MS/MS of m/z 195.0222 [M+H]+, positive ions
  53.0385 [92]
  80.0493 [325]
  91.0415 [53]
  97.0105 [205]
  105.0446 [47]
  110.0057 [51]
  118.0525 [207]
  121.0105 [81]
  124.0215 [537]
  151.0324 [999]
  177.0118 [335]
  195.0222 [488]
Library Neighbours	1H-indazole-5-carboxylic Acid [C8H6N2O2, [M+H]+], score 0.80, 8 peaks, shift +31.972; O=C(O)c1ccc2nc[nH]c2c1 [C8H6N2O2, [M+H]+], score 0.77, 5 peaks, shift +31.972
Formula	C8H6N2O2S
Fragments	177.0118 C8H5N2OS+; 151.0324 C7H7N2S+
Neutral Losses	H2O (water) to 177.0118, CO2 (carbon dioxide) to 151.0324
Groups	carboxylic acid, thiophene, pyrazole
Smiles	O=C(O)c1ccc(-c2ccn[nH]2)s1
Instrument	Orbitrap ID-X, MSn scans merged into one pseudo-MS2
Collision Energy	merged NCE 20/30/40/60
